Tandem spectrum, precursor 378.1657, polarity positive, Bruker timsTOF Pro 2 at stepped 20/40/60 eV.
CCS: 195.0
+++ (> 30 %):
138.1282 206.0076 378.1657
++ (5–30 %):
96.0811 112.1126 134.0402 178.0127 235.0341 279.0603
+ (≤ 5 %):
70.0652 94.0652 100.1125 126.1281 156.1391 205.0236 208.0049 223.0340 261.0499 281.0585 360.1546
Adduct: [M+H]+
Neutral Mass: 377.1573
Precursor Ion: C19H25FN3O2S+
Fragments: 279.0603 C13H12FN2O2S+, 206.0076 C10H5FNOS+, 178.0127 C9H5FNS+, 138.1282 C9H16N+, 112.1126 C7H14N+
Formula: C19H24FN3O2S
Rdbe: 9
Groups: amide; alcohol; tertiary amine; benzene ring; piperidine; thiazole; aryl fluoride
Smiles: CC1CCN(CC(O)CNC(=O)c2csc(-c3ccc(F)cc3)n2)CC1
